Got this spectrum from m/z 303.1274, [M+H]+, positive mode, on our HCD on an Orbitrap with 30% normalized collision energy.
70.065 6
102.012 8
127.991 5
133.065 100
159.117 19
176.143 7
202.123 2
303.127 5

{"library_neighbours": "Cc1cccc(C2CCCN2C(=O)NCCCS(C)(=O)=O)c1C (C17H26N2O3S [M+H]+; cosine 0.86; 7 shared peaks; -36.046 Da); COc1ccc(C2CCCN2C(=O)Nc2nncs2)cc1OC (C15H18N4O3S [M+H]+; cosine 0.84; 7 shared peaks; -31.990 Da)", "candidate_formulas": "C15H18N4OS (0.0 ppm), C11H23FO6S (+0.6 ppm), C10H22O10 (-3.9 ppm); 19 CHNOPSFCl formulas within 5 ppm", "formula": "C15H18N4OS", "diagnostic_ions": "70.065 = pyrrolinium (proline/pyrrolidine immonium)", "smiles": "Cc1ccc(C)c(C2CCCN2C(=O)Nc2cnns2)c1"}
